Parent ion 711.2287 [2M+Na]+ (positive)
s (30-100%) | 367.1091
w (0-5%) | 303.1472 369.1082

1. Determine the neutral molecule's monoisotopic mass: 344.1195
2. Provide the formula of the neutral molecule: C18H20N2O3S
3. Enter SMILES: Cc1cccc(CS(=O)(=O)NCCN2C(=O)Cc3ccccc32)c1
4. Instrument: Bruker timsTOF Pro 2
5. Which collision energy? 40 eV
6. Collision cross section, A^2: 252.5
